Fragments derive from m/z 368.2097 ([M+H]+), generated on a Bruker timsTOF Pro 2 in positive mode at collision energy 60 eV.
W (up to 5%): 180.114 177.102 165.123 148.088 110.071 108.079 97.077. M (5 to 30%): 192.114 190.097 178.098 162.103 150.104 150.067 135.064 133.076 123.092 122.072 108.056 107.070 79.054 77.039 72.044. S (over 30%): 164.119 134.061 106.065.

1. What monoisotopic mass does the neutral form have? 367.2008
2. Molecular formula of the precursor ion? C20H26N5O2+
3. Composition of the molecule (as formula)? C20H25N5O2
4. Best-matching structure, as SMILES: Cc1ccc(CC(=O)N2CCOC(c3ccnc(N4CCCC4)n3)C2)cn1
